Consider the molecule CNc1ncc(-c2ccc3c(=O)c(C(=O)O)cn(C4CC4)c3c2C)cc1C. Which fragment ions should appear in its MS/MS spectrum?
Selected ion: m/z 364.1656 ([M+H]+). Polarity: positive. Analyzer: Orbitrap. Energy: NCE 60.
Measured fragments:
[209.084,3] "C14H11NO+" | [234.116,5] | [247.088,3] "C16H11N2O+" | [248.119,3] "C16H14N3+" | [249.102,4] "C16H13N2O+" | [259.087,7] "C17H11N2O+" | [261.103,5] "C17H13N2O+" | [262.108,5] | [263.106,19] | [264.114,8] "C16H14N3O+" | [264.150,3] "C17H18N3+" | [273.103,4] "C18H13N2O+" | [276.114,40] "C17H14N3O+" | [276.148,3] | [277.123,9] | [278.130,100] "C17H16N3O+" | [290.130,16] "C18H16N3O+" | [292.146,5] "C18H18N3O+" | [304.146,5] "C19H18N3O+" | [320.177,8] "C20H22N3O+"
